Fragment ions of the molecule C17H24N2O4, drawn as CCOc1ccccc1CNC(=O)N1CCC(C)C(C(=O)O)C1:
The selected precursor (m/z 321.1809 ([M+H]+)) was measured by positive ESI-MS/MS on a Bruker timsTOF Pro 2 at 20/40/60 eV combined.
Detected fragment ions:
>30%: 91.055 [C7H7+], 135.081 [C9H11O+]. 5-30%: 77.039 [C6H5+], 98.097 [C6H12N+], 107.050 [C7H7O+], 107.086 [C8H11+], 142.087 [C7H12NO2+], 144.103 [C7H14NO2+], 321.181 [C17H25N2O4+]. <5%: 79.054 [C6H7+], 115.055 [C9H7+], 117.071 [C9H9+], 126.092 [C7H12NO+], 170.082 [C8H12NO3+].
